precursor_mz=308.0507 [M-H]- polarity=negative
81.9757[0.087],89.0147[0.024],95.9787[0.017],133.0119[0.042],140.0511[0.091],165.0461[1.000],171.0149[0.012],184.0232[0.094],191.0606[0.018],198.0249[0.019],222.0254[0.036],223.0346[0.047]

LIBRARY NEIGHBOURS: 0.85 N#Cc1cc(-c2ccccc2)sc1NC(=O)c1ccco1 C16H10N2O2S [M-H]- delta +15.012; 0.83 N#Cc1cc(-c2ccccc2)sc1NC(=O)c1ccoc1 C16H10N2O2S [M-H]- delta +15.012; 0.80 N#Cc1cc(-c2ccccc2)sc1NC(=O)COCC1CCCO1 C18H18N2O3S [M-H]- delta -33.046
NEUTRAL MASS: 309.0572
FORMULA: C16H11N3O2S
FRAGMENTS: 223.0346 C13H7N2S-, 222.0254 C13H6N2S-, 184.0232 C11H6NS-
SMILES: Cc1cc(C(=O)Nc2sc(-c3ccccc3)cc2C#N)on1
NAME: N-(3-cyano-5-phenylthiophen-2-yl)-3-methyl-1,2-oxazole-5-carboxamide
INSTRUMENT: Bruker timsTOF Pro 2
COLLISION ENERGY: 60 eV
CCS: 173.1
